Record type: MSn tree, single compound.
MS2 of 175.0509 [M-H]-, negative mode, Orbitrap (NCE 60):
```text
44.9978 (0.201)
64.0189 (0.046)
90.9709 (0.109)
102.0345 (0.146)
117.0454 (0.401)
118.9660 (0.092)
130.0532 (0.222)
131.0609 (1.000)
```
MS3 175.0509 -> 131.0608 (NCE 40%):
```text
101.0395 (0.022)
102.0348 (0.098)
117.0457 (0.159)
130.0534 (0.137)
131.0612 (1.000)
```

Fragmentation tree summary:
C9H7N2O2- -(CO2)-> C8H7N2-
1. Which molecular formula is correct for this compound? C9H8N2O2
2. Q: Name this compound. 2-(1H-indazol-3-yl)acetic acid
3. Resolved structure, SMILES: O=C(O)Cc1[nH]nc2ccccc12
